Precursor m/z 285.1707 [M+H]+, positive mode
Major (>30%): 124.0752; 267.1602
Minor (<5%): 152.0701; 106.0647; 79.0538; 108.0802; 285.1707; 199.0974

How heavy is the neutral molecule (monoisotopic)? 284.1637
Molecular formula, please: C16H20N4O
Fragment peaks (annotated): 267.1602 C16H19N4+, 106.0647 C7H8N+
Neutral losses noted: H2O (water) to 267.1602
Compound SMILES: CCc1ccnc(C(=O)Nc2cc(C3CCCC3)[nH]n2)c1
Which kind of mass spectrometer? Orbitrap ID-X
CE: NCE 45
